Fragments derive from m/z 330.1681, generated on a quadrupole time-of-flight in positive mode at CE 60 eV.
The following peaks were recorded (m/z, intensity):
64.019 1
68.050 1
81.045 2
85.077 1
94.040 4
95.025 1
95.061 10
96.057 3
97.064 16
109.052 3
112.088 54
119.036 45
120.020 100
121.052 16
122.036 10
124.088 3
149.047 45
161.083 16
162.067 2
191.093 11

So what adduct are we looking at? [M+H]+
Can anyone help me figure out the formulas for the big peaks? 149.047 C6H5N4O+, 121.052 C5H5N4+, 120.020 C5H2N3O+, 119.036 C5H3N4+, 112.088 C5H10N3+
Suggest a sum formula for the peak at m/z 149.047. C6H5N4O+
Give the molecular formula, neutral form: C15H19N7O2
Record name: N-(1,3-dimethyl-1H-pyrazol-5-yl)-2-[4-oxo-1-(propan-2-yl)-1H,4H,5H-pyrazolo[3,4-d]pyrimidin-5-yl]acetamide
Resolved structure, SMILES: Cc1cc(NC(=O)Cn2cnc3c(cnn3C(C)C)c2=O)n(C)n1
